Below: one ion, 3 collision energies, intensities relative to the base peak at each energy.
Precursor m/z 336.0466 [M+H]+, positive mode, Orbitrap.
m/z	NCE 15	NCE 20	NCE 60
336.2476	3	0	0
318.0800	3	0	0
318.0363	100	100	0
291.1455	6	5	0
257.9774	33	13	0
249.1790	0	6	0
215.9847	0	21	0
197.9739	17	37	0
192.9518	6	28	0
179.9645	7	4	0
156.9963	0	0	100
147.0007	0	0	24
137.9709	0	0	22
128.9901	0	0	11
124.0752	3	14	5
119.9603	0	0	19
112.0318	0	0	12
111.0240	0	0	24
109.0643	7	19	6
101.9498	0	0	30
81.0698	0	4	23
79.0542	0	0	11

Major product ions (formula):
318.0363 C13H14ClFNO3S+; 192.9518 C6H3ClFO2S+; 128.9901 C6H3ClF+; 124.0752 C7H10NO+; 109.0643 C7H9O+; 81.0698 C6H9+; 79.0542 C6H7+
Formula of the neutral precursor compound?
C13H15ClFNO4S
Can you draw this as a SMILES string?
O=C(O)CCC1CCCN1S(=O)(=O)c1cc(F)ccc1Cl
